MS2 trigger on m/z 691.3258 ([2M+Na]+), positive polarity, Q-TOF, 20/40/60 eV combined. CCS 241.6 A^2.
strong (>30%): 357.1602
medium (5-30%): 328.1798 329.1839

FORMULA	C18H23FN2O3
